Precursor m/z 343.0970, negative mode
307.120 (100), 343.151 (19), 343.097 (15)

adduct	[M+Cl]-
neutral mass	308.1273
candidate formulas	C11H21ClF4N2O (-0.8 ppm), C17H16N4O2 (+0.9 ppm), C14H25FO2S2 (-1.3 ppm), C14H17FN4O3 (-2.8 ppm), C12H17ClN8 (+3.7 ppm); 17 CHNOPSFCl formulas within 5 ppm
formula	C17H16N4O2
fragments	307.120 C17H15N4O2-
groups	amide, benzene ring, imidazole
smiles	NC(=O)Cn1c(CNC(=O)c2ccccc2)nc2ccccc21
instrument	Orbitrap ID-X
collision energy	NCE 15%
